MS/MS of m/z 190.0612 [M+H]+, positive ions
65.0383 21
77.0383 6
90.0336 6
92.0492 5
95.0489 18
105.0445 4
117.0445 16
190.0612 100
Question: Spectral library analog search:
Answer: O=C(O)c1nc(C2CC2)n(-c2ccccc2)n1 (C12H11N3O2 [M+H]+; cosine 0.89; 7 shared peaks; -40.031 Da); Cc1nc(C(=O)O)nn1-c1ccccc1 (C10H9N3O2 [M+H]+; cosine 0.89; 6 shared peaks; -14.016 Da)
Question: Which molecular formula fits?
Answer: C9H7N3O2
Question: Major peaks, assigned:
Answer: 77.0383 C6H5+
Question: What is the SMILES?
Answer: O=C(O)c1ncn(-c2ccccc2)n1
Question: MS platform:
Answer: Orbitrap ID-X
Question: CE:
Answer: NCE 20/60 merged
